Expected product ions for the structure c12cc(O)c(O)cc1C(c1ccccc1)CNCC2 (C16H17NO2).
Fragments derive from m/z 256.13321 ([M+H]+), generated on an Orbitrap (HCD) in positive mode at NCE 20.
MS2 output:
BIG PEAKS, > 30 %: 256.13373 [C16H18NO2+]
MID-SIZE PEAKS, 5–30 %: 91.05400 [C7H7+], 120.08058 [C8H10N+], 137.05961 [C8H9O2+], 239.10718 [C16H15O2+]
SMALL PEAKS, ≤ 5 %: 123.04394 [C7H7O2+], 161.05966 [C10H9O2+]
